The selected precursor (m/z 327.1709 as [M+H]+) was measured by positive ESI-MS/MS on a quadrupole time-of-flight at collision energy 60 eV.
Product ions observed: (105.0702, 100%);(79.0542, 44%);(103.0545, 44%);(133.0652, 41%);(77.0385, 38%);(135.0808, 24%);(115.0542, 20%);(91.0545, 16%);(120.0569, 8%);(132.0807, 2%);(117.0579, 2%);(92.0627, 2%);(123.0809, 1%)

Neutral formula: C19H22N2O3. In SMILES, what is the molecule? COc1cccc(CCNC(=O)NC2c3ccccc3CC2O)c1.
